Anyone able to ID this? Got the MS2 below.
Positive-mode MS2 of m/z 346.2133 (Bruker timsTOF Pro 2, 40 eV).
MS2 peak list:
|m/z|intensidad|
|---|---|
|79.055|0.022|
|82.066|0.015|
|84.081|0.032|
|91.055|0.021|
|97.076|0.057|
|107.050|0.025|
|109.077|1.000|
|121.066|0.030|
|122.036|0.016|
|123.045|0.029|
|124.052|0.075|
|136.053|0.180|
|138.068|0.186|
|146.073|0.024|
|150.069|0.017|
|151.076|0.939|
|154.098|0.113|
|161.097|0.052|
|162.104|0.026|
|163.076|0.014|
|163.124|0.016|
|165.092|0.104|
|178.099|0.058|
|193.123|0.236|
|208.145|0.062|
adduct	[M+H]+
formula	C19H27N3O3
name	N-[2-(3,4-dimethoxyphenyl)-2-methylpropyl]-2-(3,5-dimethyl-1H-pyrazol-1-yl)acetamide
smiles	COc1ccc(C(C)(C)CNC(=O)Cn2nc(C)cc2C)cc1OC
